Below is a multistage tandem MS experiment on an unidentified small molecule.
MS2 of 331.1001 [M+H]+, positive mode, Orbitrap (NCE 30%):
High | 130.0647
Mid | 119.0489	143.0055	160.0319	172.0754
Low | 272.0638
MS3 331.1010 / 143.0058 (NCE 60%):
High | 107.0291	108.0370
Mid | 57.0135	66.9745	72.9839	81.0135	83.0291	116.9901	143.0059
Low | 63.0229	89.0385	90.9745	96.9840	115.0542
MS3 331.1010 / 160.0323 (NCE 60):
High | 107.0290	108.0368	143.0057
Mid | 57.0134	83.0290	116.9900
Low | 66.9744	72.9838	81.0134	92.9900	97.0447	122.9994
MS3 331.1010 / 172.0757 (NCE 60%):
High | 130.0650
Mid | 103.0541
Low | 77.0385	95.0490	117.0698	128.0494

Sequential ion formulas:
C18H17ClFN2O+, minus C11H12N2O gives C7H5ClF+
C18H17ClFN2O+, minus C11H9NO gives C7H8ClFN+
C18H17ClFN2O+, minus C7H7ClFN gives C11H10NO+
- Candidate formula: C18H16ClFN2O
- Which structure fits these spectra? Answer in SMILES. O=C(CCc1ccc2[nH]ccc2c1)NCc1ccc(F)c(Cl)c1
- Library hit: N-[(3-CHLORO-4-FLUOROPHENYL)METHYL]-3-(1H-INDOL-5-YL)PROPANAMIDE
